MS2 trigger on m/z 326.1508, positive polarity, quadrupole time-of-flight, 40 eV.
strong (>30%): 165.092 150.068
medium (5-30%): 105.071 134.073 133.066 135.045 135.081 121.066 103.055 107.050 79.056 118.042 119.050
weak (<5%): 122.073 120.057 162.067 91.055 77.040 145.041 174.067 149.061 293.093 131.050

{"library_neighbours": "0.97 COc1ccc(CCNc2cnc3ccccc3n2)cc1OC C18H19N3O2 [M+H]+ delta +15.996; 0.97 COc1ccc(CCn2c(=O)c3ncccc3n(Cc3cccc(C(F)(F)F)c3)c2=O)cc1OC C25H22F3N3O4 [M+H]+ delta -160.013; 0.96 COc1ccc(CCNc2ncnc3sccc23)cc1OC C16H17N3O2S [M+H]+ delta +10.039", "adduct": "[M+H]+", "candidate_formulas": "C13H22F3N3OS (-0.1 ppm), C18H19N3O3 (+2.7 ppm), C15H20F5NO (-9.2 ppm); 38 CHNOPSFCl formulas within 10 ppm", "formula": "C18H19N3O3", "diagnostic_ions": "121.066 = methoxybenzyl; 107.050 = hydroxybenzyl", "groups": "methoxy, benzene ring, pyrimidine", "smiles": "COc1ccc(CCNc2nc3ccccc3c(=O)[nH]2)cc1OC"}
